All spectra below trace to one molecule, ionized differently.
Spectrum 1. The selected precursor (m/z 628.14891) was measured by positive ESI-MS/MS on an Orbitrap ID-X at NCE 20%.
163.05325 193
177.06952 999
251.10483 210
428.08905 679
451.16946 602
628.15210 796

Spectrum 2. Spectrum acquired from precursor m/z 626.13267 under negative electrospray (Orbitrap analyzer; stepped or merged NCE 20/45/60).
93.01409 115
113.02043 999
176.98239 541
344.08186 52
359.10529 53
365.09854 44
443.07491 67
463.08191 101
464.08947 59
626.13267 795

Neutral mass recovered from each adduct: 627.1416 from 628.14891 as [M+H]+, 627.1399 from 626.13267 as [M-H]-.
1. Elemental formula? C29H27F2N5O5S2
2. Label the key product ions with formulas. from the [M+H]+ precursor, 177.06952 C6H13N2O2S+; 163.05325 C5H11N2O2S+
3. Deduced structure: COc1ncc(-c2ccc3nccc(C#CCN4CCN(S(C)(=O)=O)CC4)c3c2)cc1NS(=O)(=O)c1ccc(F)cc1F
